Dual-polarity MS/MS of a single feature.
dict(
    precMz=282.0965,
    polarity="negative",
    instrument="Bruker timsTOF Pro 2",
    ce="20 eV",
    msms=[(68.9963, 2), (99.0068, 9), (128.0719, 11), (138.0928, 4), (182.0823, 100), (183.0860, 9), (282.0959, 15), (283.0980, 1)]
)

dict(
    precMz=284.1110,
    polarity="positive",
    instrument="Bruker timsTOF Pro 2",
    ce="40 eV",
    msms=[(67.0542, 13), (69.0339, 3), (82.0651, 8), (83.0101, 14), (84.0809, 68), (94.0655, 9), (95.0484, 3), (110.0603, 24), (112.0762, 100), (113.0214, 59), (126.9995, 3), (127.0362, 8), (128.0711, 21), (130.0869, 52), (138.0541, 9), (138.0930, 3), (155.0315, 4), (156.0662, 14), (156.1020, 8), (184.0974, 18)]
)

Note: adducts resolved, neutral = 283.1038 from 282.0965 as [M-H]-, 283.1037 from 284.1110 as [M+H]+.
Question: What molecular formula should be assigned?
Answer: C11H16F3NO4
Question: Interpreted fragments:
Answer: from the [M+H]+ precursor, 130.0869 C6H12NO2+; 113.0214 C3H4F3O+; 112.0762 C6H10NO+; 110.0603 C6H8NO+; 84.0809 C5H10N+
Question: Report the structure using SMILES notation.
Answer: O=C(O)C1CCN(C(=O)CCOCC(F)(F)F)CC1
